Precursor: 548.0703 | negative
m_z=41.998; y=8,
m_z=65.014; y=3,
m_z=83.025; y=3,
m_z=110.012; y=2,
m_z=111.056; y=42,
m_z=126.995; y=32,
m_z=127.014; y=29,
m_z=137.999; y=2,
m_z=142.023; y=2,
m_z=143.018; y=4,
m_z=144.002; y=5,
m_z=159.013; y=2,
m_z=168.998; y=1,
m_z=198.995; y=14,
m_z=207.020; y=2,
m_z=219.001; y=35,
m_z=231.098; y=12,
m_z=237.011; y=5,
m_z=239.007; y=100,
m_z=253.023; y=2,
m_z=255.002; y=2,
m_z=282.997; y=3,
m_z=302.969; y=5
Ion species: [M-H]-
Possible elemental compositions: C26H12FN9O3S (+1.4 ppm), C21H22ClF2N3O8S (-1.5 ppm), C21H20Cl2F3N5O5 (-3.2 ppm), C36H11N3O4 (+4.8 ppm), C23H18F2N3O9P (+4.9 ppm); 341 CHNOPSFCl formulas within 5 ppm
Suggest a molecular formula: C21H22ClF2N3O8S
Anything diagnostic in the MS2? 41.998 = cyanate
Proposed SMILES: O=C(NO)C1CN(C(=O)OCCOC)CCN1S(=O)(=O)c1cc(F)c(Oc2ccc(Cl)cc2)c(F)c1
Which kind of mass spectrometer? Orbitrap ID-X
Energy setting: NCE 60
